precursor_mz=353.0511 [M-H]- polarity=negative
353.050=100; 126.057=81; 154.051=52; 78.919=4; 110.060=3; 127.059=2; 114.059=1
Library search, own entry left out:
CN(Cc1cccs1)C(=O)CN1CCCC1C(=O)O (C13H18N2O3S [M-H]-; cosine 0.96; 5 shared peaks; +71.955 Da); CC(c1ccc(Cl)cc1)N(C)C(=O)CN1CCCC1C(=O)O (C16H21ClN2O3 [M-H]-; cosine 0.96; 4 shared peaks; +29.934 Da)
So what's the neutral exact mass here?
354.0579
Which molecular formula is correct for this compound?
C15H19BrN2O3
Which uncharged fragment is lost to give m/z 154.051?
C8H10BrN
Write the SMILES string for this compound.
CN(Cc1ccccc1Br)C(=O)CN1CCCC1C(=O)O
Assigned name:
1-({[(2-bromophenyl)methyl](methyl)carbamoyl}methyl)pyrrolidine-2-carboxylic acid
Instrument:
Bruker timsTOF Pro 2
Which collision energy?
20 eV
Collision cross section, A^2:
175.0
